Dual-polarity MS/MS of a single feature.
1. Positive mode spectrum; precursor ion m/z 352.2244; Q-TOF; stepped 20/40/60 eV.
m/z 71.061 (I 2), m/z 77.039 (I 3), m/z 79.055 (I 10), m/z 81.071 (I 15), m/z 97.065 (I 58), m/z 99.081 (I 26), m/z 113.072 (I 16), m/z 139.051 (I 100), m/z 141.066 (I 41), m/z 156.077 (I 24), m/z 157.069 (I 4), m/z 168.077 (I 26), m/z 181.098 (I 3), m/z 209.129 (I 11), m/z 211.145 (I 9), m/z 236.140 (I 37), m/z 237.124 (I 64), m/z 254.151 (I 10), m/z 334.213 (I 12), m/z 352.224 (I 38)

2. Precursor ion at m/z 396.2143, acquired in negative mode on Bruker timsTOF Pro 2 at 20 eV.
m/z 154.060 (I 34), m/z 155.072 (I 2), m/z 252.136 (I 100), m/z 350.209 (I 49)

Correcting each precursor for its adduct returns 351.2171 from 352.2244 as [M+H]+; 351.2161 from 396.2143 as [M+HCOO]-.
FORMULA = C18H29N3O4
FRAGMENTS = from the [M+H]+ precursor, 237.124 C12H17N2O3+, 236.140 C12H18N3O2+, 141.066 C6H9N2O2+, 139.051 C6H7N2O2+, 97.065 C6H9O+
SMILES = Cc1nn(C)c(OCC2CCCCO2)c1C(=O)NCCC1(O)CCC1
